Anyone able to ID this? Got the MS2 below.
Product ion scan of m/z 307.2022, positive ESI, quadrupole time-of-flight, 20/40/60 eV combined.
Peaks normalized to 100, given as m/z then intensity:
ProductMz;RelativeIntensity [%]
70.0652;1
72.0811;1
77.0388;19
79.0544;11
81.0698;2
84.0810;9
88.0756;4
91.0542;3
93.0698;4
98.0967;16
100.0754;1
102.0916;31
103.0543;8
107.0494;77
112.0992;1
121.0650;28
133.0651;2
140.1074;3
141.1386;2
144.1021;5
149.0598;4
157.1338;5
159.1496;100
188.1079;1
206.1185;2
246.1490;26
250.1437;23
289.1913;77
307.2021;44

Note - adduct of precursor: [M+H]+
State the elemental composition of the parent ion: C17H27N2O3+
Deduce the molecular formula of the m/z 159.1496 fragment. C8H19N2O+
Determine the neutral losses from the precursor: H2O (water) to 289.1913
Marker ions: 77.0388 = phenyl
Composition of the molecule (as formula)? C17H26N2O3
Groups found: amide, phenol, alcohol, tertiary amine, benzene ring, piperazine
SMILES: CC1CN(C(=O)CCc2ccccc2O)CC(C)N1CCO
Structure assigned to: 1-[(3R,5S)-4-(2-hydroxyethyl)-3,5-dimethylpiperazin-1-yl]-3-(2-hydroxyphenyl)propan-1-one
